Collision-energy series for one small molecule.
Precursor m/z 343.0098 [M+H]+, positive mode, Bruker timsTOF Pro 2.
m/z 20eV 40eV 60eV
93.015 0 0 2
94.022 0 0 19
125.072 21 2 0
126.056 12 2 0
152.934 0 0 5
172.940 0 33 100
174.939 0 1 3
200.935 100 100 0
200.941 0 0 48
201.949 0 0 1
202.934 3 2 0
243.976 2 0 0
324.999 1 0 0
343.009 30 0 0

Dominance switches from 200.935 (C7H3BrFO+) to 172.940 (C6H3BrF+) across the collision energy range.
fragments	200.935 C7H3BrFO+, 172.940 C6H3BrF+, 94.022 C6H3F+
formula	C13H12BrFN2O3
smiles	O=C(NCCN1C(=O)CCC1=O)c1ccc(Br)c(F)c1
